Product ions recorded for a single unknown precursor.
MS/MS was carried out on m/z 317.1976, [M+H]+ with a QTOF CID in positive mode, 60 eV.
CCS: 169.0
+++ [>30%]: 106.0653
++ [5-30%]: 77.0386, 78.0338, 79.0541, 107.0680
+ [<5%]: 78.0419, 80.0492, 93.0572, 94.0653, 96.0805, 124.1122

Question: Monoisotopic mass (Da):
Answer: 316.1899
Question: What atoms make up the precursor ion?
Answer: C17H25N4O2+
Question: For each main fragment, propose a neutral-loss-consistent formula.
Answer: 106.0653 C7H8N+, 78.0338 C5H4N+, 77.0386 C6H5+
Question: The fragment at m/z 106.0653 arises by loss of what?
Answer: C10H17N3O2
Question: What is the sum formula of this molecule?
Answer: C17H24N4O2
Question: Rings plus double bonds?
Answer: 8
Question: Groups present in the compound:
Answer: methoxy, secondary amine, pyridine, pyrazole
Question: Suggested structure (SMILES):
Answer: COCCn1cc(C2OCCC2NCc2cnccc2C)cn1
